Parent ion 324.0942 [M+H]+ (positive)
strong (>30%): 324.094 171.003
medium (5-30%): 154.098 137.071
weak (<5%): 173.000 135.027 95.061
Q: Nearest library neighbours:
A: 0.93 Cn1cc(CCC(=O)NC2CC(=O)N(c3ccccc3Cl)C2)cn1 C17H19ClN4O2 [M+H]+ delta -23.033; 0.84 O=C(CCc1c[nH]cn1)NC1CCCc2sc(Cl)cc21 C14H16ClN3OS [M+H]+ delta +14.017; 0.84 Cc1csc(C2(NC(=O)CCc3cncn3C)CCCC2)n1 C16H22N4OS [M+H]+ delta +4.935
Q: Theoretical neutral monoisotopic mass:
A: 323.0859
Q: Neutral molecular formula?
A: C15H18ClN3OS
Q: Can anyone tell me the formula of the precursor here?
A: C15H19ClN3OS+
Q: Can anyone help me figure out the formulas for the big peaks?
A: 171.003 C8H8ClS+; 154.098 C7H12N3O+; 137.071 C7H9N2O+; 95.061 C5H7N2+
Q: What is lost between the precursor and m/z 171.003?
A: C7H11N3O
Q: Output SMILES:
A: Cn1cc(CCC(=O)NC2CCCc3sc(Cl)cc32)cn1
Q: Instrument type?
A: Bruker timsTOF Pro 2
Q: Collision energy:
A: 20 eV
Q: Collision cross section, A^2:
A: 169.9
